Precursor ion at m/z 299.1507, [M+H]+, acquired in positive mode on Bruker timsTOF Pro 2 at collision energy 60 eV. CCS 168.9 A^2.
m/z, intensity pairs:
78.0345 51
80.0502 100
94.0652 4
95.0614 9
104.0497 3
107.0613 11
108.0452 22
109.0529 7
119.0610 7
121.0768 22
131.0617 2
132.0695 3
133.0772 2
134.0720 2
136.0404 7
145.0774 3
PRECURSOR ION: C16H19N4O2+
FRAGMENTS: 121.0768 C7H9N2+, 108.0452 C6H6NO+, 107.0613 C6H7N2+, 80.0502 C5H6N+, 78.0345 C5H4N+
FORMULA: C16H18N4O2
RDBE: 10
SMILES: Cn1ccc(C(=O)N2CCN(c3ccccn3)CC2)cc1=O
NAME: 1-methyl-4-[4-(pyridin-2-yl)piperazine-1-carbonyl]-1,2-dihydropyridin-2-one
